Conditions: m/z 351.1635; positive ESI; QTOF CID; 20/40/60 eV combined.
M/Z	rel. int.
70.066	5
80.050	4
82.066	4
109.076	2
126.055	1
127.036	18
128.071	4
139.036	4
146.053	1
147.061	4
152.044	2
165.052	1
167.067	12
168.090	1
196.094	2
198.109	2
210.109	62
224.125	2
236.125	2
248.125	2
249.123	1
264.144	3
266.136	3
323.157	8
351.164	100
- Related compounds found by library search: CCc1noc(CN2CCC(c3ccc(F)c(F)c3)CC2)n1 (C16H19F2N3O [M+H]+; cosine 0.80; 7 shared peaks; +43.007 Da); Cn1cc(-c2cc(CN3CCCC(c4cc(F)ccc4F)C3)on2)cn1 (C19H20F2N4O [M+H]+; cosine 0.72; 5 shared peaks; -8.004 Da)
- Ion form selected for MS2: [M+H]+
- Elemental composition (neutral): C17H20F2N4O2
- Functional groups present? carboxylic acid; tertiary amine; benzene ring; piperidine; aryl fluoride
- Elucidated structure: O=C(O)Cn1cc(CCN2CCC(c3cccc(F)c3F)CC2)nn1
